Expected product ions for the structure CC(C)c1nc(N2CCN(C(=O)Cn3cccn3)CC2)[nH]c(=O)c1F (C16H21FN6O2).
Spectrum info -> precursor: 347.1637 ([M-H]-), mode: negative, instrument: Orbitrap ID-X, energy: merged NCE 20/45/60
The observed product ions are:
41.9980	29	CNO-
67.0296	7	C3H3N2-
124.0510	22	C5H6N3O-
170.0728	5
196.0884	27
222.1040	8
239.1305	45
347.1627	100	C16H20FN6O2-
